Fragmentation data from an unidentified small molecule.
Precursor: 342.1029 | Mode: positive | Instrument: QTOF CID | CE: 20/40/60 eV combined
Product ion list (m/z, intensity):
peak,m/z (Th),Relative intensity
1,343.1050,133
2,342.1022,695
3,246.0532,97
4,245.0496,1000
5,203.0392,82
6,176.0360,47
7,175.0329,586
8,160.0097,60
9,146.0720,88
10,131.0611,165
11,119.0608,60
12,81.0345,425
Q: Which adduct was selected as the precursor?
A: [M+H]+
Q: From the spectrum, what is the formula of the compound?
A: C16H15N5O2S
Q: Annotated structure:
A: O=C(CSc1nnc2n(C)c3ccccc3n12)NCc1ccco1
